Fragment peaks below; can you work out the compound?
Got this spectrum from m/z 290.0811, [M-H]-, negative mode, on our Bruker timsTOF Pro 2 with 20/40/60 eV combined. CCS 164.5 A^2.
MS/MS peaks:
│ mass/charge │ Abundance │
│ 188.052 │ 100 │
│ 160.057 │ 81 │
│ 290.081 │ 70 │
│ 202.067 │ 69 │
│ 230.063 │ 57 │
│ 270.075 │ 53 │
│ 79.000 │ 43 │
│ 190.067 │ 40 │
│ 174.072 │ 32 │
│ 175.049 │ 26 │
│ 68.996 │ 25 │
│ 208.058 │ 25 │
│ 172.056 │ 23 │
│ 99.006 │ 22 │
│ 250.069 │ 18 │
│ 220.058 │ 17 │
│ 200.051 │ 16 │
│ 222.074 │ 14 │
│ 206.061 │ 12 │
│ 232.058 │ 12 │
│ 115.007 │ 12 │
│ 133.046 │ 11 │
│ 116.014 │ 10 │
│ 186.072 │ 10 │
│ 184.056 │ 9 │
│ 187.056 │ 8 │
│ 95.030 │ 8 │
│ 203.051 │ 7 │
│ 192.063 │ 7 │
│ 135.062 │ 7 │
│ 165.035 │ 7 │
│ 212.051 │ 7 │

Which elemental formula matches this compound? C13H13F4NO2
Identify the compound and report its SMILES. O=C(COCC(F)(F)F)NC1CC1c1cccc(F)c1
Give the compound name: N-[2-(3-fluorophenyl)cyclopropyl]-2-(2,2,2-trifluoroethoxy)acetamide
